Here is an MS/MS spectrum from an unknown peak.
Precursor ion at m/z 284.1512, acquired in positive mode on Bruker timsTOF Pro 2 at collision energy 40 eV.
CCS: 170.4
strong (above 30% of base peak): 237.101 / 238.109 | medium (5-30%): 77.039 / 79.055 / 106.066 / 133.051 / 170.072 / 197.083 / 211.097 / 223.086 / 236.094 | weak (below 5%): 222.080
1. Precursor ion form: [M+H]+
2. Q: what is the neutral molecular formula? C15H17N5O
3. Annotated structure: CCOCc1cccc(Nc2ncnc3c2ncn3C)c1
